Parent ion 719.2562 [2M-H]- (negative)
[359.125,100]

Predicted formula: C18H20N2O6. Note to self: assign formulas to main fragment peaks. 359.125 C18H19N2O6-. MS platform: Bruker timsTOF Pro 2. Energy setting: 20 eV. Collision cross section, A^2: 255.3.
